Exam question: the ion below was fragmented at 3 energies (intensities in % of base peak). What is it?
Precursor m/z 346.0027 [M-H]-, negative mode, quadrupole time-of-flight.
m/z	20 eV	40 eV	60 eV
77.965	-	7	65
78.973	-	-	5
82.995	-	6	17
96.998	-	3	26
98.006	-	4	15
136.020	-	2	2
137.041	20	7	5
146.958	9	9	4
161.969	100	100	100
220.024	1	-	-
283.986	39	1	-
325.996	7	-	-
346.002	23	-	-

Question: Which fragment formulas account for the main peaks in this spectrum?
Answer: 161.969 C4H4NO2S2-; 137.041 C8H6FO-; 77.965 NO2S-
Question: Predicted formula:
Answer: C13H11F2NO4S2
Question: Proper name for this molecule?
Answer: (3S)-3-(2,4-difluorophenyl)-3-(thiophene-3-sulfonamido)propanoic acid
Question: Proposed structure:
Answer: c1cc(S(=O)(=O)NC(CC(=O)O)c2ccc(F)cc2F)cs1
